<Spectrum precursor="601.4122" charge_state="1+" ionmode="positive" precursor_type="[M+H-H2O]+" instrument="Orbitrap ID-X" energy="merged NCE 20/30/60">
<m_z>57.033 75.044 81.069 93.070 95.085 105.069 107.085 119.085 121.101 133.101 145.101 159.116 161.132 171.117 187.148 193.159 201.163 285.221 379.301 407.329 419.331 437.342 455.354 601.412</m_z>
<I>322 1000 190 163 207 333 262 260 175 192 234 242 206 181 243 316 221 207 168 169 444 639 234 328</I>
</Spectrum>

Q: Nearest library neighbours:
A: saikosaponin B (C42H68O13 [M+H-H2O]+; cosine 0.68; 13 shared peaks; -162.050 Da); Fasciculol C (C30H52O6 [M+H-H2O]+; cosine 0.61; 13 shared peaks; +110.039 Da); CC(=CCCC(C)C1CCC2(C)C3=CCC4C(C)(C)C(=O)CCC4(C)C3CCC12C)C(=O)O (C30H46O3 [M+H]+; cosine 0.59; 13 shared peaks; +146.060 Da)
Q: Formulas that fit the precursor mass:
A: C24H53F3N10O5 (+0.4 ppm), C36H58O8 (+3.8 ppm), C34H58N4O4S (-3.9 ppm); 99 CHNOPSFCl formulas within 5 ppm
Q: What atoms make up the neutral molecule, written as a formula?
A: C36H58O8
Q: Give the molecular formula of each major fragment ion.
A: 437.342 C30H45O2+, 419.331 C30H43O+, 75.044 C3H7O2+
Q: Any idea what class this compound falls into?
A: Lipids and lipid-like molecules / Prenol lipids
Q: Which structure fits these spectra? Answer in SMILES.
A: C12CC(C)(C)CCC13COC21C=CC2C4(C)CCC(OC5OC(C)C(O)C(O)C5O)C(C)(CO)C4CCC2(C)C1(C)CC3O
Q: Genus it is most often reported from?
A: Bupleurum
